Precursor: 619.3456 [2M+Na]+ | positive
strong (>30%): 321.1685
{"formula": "C17H22N4O", "rdbe": "9", "instrument": "Bruker timsTOF Pro 2", "collision_energy": "40 eV", "ccs": "255.7"}
